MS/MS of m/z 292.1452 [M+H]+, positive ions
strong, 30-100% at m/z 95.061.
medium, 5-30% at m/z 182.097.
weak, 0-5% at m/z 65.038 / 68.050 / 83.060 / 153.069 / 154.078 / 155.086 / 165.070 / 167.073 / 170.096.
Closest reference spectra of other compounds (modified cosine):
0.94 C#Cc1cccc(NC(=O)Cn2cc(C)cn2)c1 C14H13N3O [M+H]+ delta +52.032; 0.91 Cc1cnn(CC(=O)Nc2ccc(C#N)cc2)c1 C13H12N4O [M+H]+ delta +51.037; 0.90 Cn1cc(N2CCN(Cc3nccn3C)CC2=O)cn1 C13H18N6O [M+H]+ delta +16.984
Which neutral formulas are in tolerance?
C18H17N3O (+2.6 ppm), C12H19F2N3O3 (-5.2 ppm), C13H23FNO3P (-7.0 ppm); 20 CHNOPSFCl formulas within 10 ppm
Empirical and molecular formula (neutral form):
C18H17N3O
For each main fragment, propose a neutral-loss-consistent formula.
182.097 C13H12N+; 95.061 C5H7N2+
Name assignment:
N-{[1,1'-biphenyl]-4-yl}-2-(4-methyl-1H-pyrazol-1-yl)acetamide
Any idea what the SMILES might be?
c1cc(NC(=O)Cn2cc(C)cn2)ccc1-c1ccccc1
Instrument:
Bruker timsTOF Pro 2
Energy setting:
40 eV
Collision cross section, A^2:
176.8
